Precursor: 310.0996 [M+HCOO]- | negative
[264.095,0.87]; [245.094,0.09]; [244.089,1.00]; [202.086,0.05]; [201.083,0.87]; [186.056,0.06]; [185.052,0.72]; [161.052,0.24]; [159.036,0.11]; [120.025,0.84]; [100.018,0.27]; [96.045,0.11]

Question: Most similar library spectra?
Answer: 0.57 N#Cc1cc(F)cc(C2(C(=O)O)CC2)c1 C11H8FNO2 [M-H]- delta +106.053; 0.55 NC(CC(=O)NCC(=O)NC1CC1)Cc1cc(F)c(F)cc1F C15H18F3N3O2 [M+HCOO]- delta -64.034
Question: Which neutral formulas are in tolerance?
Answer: C16H12FN3 (-0.5 ppm), C8H16FN5O2S (+2.0 ppm), C13H13F2N3O (-4.8 ppm), C8H19N5OS2 (-6.4 ppm), C10H14F3N3O2 (-9.1 ppm); 16 CHNOPSFCl formulas within 10 ppm
Question: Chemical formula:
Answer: C13H13F2N3O
Question: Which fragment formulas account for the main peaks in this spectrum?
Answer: 264.095 C13H12F2N3O-, 244.089 C13H11FN3O-, 201.083 C12H10FN2-
Question: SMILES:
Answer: N#Cc1cc(CN2CC(F)CC2C(N)=O)ccc1F
Question: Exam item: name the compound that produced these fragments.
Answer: (2S,4R)-1-[(3-cyano-4-fluorophenyl)methyl]-4-fluoropyrrolidine-2-carboxamide
Question: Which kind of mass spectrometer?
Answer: Bruker timsTOF Pro 2
Question: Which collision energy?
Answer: stepped 20/40/60 eV
Question: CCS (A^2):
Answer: 166.9
